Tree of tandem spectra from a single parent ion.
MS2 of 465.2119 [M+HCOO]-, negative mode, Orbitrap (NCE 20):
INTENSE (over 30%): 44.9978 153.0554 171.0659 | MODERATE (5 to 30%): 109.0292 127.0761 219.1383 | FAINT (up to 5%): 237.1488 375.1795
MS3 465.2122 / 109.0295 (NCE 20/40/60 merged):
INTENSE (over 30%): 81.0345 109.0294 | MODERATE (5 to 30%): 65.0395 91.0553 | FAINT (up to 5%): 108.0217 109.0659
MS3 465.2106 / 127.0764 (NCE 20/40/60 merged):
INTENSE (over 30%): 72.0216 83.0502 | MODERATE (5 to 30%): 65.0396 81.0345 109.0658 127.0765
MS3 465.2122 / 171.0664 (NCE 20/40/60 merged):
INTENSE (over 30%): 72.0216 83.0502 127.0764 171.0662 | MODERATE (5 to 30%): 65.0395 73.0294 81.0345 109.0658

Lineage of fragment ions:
C24H33O9-, minus C18H28O7 gives C6H5O2-
C24H33O9-, minus C17H22O7 gives C7H11O2-
C24H33O9-, minus C16H22O5 gives C8H11O4-
From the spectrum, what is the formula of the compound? C23H32O7. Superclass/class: Naphthofurans. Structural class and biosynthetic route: Terpenoids; Sesquiterpenoids. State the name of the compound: threo-6'-Hydroxyustusolate C. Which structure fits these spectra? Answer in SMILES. CC(O)C(O)C=CC=CC(=O)OC1C=C2COC(=O)C2(O)C2(C)CCCC(C)(C)C12. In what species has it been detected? Aspergillus ustus, Aspergillus insuetus, Aspergillus flavus.
